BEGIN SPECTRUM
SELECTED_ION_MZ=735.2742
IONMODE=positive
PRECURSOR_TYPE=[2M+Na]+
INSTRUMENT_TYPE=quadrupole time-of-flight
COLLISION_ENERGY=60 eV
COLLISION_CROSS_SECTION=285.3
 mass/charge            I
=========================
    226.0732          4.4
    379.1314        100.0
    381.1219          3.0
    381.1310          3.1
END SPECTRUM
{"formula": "C17H20N6OS", "fragments": "379.1314 C17H20N6NaOS+", "smiles": "Cc1cc(C)n2nc(C(=O)NCCc3nc4c(s3)CCCC4)nc2n1"}
